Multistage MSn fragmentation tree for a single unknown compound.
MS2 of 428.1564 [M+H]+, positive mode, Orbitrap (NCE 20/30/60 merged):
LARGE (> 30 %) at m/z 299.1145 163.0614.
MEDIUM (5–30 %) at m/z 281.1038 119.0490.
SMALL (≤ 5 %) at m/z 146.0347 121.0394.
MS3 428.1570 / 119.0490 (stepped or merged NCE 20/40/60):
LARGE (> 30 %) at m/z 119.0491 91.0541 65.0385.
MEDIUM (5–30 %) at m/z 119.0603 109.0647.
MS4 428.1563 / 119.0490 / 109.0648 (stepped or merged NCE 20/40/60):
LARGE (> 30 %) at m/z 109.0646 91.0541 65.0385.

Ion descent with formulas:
C20H22N5O6+, minus C12H15N5O5 gives C8H7O+
Formula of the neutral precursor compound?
C20H21N5O6
What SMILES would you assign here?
Nc1nc(=O)c2c(CCc3ccc(C(=O)NC(CCC(=O)O)C(=O)O)cc3)c[nH]c2[nH]1
